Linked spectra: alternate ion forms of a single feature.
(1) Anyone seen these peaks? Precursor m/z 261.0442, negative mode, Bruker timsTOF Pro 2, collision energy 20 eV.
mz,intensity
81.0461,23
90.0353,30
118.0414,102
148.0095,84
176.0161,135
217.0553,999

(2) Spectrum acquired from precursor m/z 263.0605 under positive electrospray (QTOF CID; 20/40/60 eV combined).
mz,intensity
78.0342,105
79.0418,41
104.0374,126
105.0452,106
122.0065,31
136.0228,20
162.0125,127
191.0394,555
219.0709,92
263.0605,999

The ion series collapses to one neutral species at 262.0515 from 261.0442 as [M-H]-, 262.0532 from 263.0605 as [M+H]+.
FORMULA: C11H10N4O2S
FRAGMENTS: from the [M+H]+ precursor, 219.0709 C10H11N4S+; 191.0394 C8H7N4S+; 162.0125 C7H4N3S+; 79.0418 C5H5N+; 78.0342 C5H4N+
SMILES: O=C(O)C1CN(c2nnc(-c3ccccn3)s2)C1
